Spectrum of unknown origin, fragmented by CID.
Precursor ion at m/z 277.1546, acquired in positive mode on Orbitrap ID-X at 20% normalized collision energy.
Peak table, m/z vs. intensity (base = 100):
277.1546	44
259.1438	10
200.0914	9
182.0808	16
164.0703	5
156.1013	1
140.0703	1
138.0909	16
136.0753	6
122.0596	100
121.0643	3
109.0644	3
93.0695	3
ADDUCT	[M+H]+
FORMULA	C15H20N2O3
SMILES	Cc1cc(C(=O)N2CCC3(CC2)CC3C(=O)O)c(C)[nH]1
